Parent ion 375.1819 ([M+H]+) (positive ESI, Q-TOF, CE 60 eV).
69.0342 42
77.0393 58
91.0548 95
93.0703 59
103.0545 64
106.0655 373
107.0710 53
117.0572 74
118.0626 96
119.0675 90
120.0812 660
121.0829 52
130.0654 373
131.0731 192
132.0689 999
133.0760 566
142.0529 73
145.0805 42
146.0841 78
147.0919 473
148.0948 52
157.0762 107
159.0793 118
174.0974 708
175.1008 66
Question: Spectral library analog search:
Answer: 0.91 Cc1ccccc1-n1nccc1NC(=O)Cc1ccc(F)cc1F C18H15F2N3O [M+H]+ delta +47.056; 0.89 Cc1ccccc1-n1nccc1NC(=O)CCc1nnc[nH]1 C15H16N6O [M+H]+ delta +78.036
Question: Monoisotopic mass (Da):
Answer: 374.1743
Question: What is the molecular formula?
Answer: C22H22N4O2
Question: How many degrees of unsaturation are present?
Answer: 14
Question: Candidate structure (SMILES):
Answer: Cc1ccccc1-n1nccc1NC(=O)Cc1ccc(N2CCCC2=O)cc1
